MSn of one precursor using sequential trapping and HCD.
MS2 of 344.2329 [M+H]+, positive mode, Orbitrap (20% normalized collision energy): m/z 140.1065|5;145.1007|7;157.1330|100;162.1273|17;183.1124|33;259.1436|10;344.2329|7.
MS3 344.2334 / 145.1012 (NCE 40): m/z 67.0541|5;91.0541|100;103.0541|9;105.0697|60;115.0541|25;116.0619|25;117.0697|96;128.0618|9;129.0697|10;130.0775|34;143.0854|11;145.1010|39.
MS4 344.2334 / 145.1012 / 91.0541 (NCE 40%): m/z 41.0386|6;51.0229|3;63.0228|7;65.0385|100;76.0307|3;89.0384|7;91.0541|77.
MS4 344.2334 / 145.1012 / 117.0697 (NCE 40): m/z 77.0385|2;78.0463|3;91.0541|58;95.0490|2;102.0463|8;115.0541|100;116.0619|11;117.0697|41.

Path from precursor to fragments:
C20H30N3O2+, minus C9H17N3O2 gives C11H13+, minus C4H6 gives C7H7+
C20H30N3O2+, minus C9H17N3O2 gives C11H13+, minus C2H4 gives C9H9+
What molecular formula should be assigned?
C20H29N3O2
Known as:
1-[3-oxo-3-(piperidin-1-yl)propyl]-3-[(1,2,3,4-tetrahydronaphthalen-1-yl)methyl]urea
Annotation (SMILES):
O=C(NCCC(=O)N1CCCCC1)NCC1CCCc2ccccc21
